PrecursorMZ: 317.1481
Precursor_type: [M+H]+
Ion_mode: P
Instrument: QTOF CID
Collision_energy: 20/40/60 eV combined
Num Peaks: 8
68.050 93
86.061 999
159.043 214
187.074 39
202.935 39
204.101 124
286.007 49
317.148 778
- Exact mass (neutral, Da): 316.1399
- Any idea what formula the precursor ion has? C15H20F3N2O2+
- Formula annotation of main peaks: 187.074 C10H10F3+, 159.043 C8H6F3+, 86.061 C4H8NO+, 68.050 C4H6N+
- Give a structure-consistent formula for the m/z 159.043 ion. C8H6F3+
- Neutral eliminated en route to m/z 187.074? C5H10N2O2
- Suggest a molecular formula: C15H19F3N2O2
- How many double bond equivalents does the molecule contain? 6
- Moieties: amide, alcohol, secondary amine, benzene ring, pyrrolidine, trifluoromethyl
- Known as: 4-hydroxy-N-{1-[4-(trifluoromethyl)phenyl]propan-2-yl}pyrrolidine-2-carboxamide
- Proposed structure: OC1CNC(C(=O)NC(C)Cc2ccc(C(F)(F)F)cc2)C1
